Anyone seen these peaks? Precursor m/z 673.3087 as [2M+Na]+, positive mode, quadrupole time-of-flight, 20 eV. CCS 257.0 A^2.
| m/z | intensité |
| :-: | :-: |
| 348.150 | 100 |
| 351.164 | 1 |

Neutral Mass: 325.1602
Formula: C16H21F2N3O2
Precursor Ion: C32H42F4N6NaO4+
